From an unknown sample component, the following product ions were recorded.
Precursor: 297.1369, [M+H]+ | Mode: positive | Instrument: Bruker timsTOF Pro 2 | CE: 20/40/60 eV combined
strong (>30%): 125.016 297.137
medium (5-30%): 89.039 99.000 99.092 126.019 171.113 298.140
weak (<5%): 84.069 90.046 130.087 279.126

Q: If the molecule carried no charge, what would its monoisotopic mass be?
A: 296.1292
Q: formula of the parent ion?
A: C15H22ClN2O2+
Q: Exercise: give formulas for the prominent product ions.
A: 279.126 C15H20ClN2O+; 171.113 C8H15N2O2+; 130.087 C6H12NO2+; 125.016 C7H6Cl+; 99.092 C5H11N2+; 89.039 C7H5+; 84.069 C4H8N2+
Q: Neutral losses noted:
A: H2O (water) to 279.126
Q: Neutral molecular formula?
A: C15H21ClN2O2
Q: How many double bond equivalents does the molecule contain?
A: 6
Q: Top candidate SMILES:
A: O=C(O)CCCN1CCN(Cc2ccc(Cl)cc2)CC1
